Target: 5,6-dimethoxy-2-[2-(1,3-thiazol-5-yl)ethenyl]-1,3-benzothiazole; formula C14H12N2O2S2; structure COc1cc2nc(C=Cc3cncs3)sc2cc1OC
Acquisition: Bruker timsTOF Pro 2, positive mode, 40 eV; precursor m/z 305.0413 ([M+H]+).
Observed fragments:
{169.0322, 3},{199.0334, 2},{205.0025, 4},{217.0018, 3},{230.0275, 13},{232.0138, 6} "C11H8N2S2+",{232.9966, 5},{234.0043, 14},{244.0125, 5} "C12H8N2S2+",{245.0385, 5},{247.0119, 3},{257.0384, 2},{260.0046, 12},{261.0145, 19} "C12H9N2OS2+",{261.9994, 50},{264.0014, 9},{278.0305, 12},{289.0105, 100} "C13H9N2O2S2+",{305.0412, 8} "C14H13N2O2S2+"
CCS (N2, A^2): 170.8
